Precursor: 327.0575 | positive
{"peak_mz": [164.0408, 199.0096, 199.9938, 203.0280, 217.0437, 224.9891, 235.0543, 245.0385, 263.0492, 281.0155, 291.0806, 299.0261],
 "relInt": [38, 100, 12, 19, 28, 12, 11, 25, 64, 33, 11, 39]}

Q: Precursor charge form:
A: [M+H]+
Q: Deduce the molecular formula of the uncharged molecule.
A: C14H15ClN2O3S
Q: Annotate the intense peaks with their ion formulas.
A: 299.0261 C12H12ClN2O3S+, 281.0155 C12H10ClN2O2S+, 263.0492 C12H11N2O3S+, 199.0096 C8H8ClN2S+, 164.0408 C8H8N2S+
Q: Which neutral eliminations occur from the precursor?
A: C2H4 (ethylene) to 299.0261; C2H6O (ethanol) to 281.0155
Q: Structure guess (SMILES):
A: N(C(=O)CCC(=O)OCC)c1cc2sc(C)nc2cc1Cl
Q: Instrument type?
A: Bruker timsTOF Pro 2
Q: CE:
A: 40 eV
Q: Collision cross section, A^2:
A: 178.9
